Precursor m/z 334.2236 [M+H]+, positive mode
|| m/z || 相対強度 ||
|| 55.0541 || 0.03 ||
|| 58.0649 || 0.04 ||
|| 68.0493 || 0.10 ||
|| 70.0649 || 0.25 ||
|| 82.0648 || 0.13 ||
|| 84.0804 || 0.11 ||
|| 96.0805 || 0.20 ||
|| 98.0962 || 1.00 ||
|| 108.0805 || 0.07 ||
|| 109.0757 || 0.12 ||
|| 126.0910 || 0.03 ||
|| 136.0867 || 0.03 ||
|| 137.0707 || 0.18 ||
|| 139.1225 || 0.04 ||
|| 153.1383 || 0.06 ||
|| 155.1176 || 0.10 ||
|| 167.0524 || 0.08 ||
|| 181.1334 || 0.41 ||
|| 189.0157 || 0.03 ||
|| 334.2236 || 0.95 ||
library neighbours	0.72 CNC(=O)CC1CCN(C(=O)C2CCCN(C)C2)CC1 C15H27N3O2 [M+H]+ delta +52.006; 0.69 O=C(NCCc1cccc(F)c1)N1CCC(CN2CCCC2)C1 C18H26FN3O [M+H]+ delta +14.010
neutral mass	333.2165
formula	C17H27N5O2
fragments	181.1334 C10H17N2O+; 98.0962 C6H12N+; 70.0649 C4H8N+
rdbe	7
smiles	CCN1CCCC(N2CC(NC(=O)Cc3cc(C)nn3C)C2)C1=O
instrument	Orbitrap ID-X, MSn scans merged into one pseudo-MS2
collision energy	NCE 20/40/45/60 merged
